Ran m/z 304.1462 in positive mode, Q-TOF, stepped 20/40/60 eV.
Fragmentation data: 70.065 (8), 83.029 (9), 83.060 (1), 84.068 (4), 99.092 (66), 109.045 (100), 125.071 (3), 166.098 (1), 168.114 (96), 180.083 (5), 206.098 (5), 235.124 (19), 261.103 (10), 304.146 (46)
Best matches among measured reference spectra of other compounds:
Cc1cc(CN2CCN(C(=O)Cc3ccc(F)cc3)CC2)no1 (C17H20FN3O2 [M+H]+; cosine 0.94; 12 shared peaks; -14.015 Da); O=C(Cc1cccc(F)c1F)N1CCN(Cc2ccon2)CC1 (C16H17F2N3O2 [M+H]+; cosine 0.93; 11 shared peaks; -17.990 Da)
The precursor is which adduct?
[M+H]+
Formulas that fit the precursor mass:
C16H18FN3O2 (+2.0 ppm), C19H17N3O (+5.8 ppm), C8H23ClFN7S (-6.3 ppm); 28 CHNOPSFCl formulas within 10 ppm
Deduce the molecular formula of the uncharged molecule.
C16H18FN3O2
Major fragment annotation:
168.114 C8H14N3O+; 109.045 C7H6F+; 99.092 C5H11N2+
Any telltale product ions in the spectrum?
109.045 = fluorobenzyl
Elucidated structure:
O=C(Cc1ccccc1F)N1CCN(Cc2ccon2)CC1
